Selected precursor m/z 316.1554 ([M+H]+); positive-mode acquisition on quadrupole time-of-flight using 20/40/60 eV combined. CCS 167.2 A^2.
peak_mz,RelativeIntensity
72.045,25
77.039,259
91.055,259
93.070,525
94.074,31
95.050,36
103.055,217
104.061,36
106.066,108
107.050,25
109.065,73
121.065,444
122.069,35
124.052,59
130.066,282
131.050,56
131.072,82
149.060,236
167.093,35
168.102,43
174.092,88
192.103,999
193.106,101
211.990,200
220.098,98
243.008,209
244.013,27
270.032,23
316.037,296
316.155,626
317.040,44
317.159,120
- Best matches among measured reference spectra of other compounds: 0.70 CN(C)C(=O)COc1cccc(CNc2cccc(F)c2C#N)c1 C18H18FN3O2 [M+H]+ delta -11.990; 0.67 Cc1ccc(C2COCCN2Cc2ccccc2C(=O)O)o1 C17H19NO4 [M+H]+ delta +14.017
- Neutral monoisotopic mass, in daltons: 315.1471
- Give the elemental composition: C18H21NO4
- What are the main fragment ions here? 192.103 C11H14NO2+; 149.060 C9H9O2+; 130.066 C9H8N+; 121.065 C8H9O+; 103.055 C8H7+; 93.070 C7H9+; 91.055 C7H7+; 77.039 C6H5+
- Diagnostic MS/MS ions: 91.055 = benzyl/tropylium, 77.039 = phenyl
- Identify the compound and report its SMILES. Cc1ccc(C2COCCN2Cc2ccccc2CC(=O)O)o1
- Compound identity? 2-(2-{[3-(5-methylfuran-2-yl)morpholin-4-yl]methyl}phenyl)acetic acid
